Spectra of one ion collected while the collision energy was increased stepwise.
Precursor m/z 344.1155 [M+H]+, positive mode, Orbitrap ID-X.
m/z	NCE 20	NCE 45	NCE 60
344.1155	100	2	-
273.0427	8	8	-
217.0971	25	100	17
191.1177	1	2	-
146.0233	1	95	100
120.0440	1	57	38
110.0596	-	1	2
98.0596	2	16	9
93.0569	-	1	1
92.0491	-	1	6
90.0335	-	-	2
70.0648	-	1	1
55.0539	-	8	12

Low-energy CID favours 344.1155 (C18H19ClN3O2+), whereas high-energy CID favours 146.0233 (C8H4NO2+).
Annotate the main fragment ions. 217.0971 C12H13N2O2+; 146.0233 C8H4NO2+; 120.0440 C7H6NO+; 98.0596 C5H8NO+; 55.0539 C4H7+
Provide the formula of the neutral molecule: C18H18ClN3O2
Write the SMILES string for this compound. O=C(Nc1ccc(C(=O)N2CCCC2)cc1)Nc1cccc(Cl)c1
